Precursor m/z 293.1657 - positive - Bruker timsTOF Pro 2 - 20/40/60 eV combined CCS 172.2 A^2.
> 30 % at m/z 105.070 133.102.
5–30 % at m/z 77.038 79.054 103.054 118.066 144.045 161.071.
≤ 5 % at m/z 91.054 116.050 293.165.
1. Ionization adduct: [M+H]+
2. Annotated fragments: 161.071 C9H9N2O+; 144.045 C9H6NO+; 133.102 C10H13+; 118.066 C8H8N+; 105.070 C8H9+
3. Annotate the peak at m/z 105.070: C8H9+
4. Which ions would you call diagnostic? 91.054 = benzyl/tropylium; 77.038 = phenyl
5. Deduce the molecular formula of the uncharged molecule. C19H20N2O
6. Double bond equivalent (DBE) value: 11
7. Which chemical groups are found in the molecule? amide; benzene ring; indole
8. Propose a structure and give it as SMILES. Cc1ccc(C(CC)NC(=O)c2c[nH]c3ccccc23)cc1
